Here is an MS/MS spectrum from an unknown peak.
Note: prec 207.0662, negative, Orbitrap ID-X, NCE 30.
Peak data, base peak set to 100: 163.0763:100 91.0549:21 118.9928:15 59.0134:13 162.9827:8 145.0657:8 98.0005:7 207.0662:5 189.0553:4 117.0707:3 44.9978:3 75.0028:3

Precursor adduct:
[M-H]-
Note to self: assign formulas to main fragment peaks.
163.0763 C10H11O2-; 145.0657 C10H9O-; 98.0005 C4H2O3-; 91.0549 C7H7-; 59.0134 C2H3O2-
Formula:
C11H12O4
Compound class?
Phenylpropanoids and polyketides / Phenylpropanoic acids
Which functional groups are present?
carboxylic acid, benzene ring
Best-matching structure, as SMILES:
O=C(O)CC(Cc1ccccc1)C(=O)O
What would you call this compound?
2-benzylsuccinic acid
